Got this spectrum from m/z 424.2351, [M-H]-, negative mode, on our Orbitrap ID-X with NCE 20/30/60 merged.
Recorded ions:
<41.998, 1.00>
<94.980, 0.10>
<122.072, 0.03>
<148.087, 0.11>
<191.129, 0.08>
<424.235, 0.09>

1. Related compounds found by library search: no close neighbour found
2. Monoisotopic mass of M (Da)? 425.2427
3. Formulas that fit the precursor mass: C23H31N5O3 (-0.7 ppm), C14H33FN9O3P (-1.0 ppm), C18H32ClN9O (+1.3 ppm), C23H34ClF2N3 (+3.4 ppm); 29 CHNOPSFCl formulas within 5 ppm
4. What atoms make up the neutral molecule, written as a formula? C23H31N5O3
5. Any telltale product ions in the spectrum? 41.998 = cyanate
6. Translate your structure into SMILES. COc1ccccc1CC(C)CC(=O)N1CCN(c2nnc(C)c(C)c2C(N)=O)CC1
